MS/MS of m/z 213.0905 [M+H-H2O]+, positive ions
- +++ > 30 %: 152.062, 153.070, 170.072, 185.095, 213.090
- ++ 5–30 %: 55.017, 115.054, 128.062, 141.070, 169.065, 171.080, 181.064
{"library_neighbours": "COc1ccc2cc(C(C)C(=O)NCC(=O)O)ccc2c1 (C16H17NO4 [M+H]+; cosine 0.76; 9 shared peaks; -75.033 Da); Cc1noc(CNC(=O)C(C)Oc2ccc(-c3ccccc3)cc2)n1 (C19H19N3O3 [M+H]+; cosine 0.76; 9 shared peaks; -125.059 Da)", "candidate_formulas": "C9H15ClN4O (+1.5 ppm), C14H14O3 (-2.2 ppm), C6H16ClFN4O2 (-3.4 ppm), C9H14F4O2 (+3.5 ppm); 8 CHNOPSFCl formulas within 5 ppm", "formula": "C14H14O3", "neutral_losses": "CO (carbon monoxide) to 185.095, CH4O (methanol) to 181.064", "np_class": "Shikimates and Phenylpropanoids > Styrylpyrones > Kavalactones and derivatives", "smiles": "COC1=CC(=O)OC(C=Cc2ccccc2)C1", "name": "Kawain", "instrument": "Orbitrap ID-X, MSn scans merged into one pseudo-MS2", "collision_energy": "stepped or merged NCE 20/30/40/60"}
